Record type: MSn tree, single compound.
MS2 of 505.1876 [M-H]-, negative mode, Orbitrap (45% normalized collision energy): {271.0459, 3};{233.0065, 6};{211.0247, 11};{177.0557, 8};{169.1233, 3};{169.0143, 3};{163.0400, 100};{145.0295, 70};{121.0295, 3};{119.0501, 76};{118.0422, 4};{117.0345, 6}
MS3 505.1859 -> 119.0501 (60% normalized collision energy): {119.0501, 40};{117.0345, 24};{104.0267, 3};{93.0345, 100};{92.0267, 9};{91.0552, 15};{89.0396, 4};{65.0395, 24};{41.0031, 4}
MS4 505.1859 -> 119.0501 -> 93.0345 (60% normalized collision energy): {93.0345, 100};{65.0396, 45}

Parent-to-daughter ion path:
C29H29O8- -(C21H22O7)-> C8H7O- -(C2H2)-> C6H5O-
formula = C29H30O8
class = Lignans, neolignans and related compounds > Furanoid lignans > Tetrahydrofuran lignans
name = Lariciresinol p-coumarate
smiles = COc1cc(CC2COC(c3ccc(O)c(OC)c3)C2COC(=O)C=Cc2ccc(O)cc2)ccc1O
reported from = Larix gmelinii
